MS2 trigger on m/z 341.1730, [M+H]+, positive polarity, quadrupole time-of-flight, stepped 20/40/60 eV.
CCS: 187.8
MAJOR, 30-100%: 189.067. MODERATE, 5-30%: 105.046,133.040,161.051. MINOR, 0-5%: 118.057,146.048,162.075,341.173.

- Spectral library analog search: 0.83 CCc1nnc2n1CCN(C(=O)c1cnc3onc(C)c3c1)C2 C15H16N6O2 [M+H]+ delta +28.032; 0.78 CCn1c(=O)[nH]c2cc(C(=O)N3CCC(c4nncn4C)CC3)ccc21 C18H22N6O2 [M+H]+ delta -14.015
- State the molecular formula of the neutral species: C17H20N6O2
- What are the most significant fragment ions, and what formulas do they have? 189.067 C10H9N2O2+; 133.040 C7H5N2O+; 105.046 C6H5N2+
- Elucidated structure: CCn1c(=O)[nH]c2cc(C(=O)N3CCC(n4cncn4)CC3)ccc21
